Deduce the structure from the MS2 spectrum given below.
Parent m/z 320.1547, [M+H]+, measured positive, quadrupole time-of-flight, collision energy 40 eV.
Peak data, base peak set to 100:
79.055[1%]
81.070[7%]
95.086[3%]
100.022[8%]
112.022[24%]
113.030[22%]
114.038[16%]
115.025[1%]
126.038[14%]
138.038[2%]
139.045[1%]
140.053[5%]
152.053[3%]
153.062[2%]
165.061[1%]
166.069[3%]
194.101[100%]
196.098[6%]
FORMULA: C15H21N5OS
SMILES: Cc1csc(C2(NC(=O)Cn3cncn3)CCCCCC2)n1
